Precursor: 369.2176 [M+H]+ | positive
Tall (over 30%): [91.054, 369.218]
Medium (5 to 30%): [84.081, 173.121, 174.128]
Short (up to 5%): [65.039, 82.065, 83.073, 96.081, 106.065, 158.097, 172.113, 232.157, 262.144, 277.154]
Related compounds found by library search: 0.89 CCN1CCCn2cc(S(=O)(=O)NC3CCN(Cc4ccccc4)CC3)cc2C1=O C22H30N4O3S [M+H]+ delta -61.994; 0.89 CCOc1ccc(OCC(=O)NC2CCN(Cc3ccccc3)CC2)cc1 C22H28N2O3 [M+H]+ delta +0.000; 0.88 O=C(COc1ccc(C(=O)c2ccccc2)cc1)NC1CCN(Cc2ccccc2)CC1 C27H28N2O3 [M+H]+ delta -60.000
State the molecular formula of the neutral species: C22H28N2O3
Product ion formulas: 174.128 C12H16N+, 173.121 C12H15N+, 91.054 C7H7+
Telltale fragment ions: 91.054 = benzyl/tropylium; 84.081 = tetrahydropyridinium (piperidine type)
Can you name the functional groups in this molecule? amide; tertiary amine; benzene ring; piperidine
Report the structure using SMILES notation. CCOc1ccc(OCC(=O)NC2CCCN(Cc3ccccc3)C2)cc1
What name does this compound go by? N-(1-benzylpiperidin-3-yl)-2-(4-ethoxyphenoxy)acetamide
MS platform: Bruker timsTOF Pro 2
Collision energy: stepped 20/40/60 eV
CCS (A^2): 199.6
